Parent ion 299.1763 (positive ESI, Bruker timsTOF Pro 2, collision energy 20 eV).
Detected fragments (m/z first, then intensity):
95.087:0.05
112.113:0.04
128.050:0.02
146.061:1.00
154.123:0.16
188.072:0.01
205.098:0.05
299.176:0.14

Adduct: [M+H]+
Neutral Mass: 298.1681
Precursor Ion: C18H23N2O2+
Fragments: 205.098 C11H13N2O2+, 154.123 C9H16NO+, 146.061 C9H8NO+
Formula: C18H22N2O2
Rdbe: 9
Groups: amide, lactam, benzene ring
Smiles: O=C1CC(CC(=O)NC2CC3(CCC3)C2)c2ccccc2N1
Name: 2-(2-oxo-1,2,3,4-tetrahydroquinolin-4-yl)-N-{spiro[3.3]heptan-2-yl}acetamide
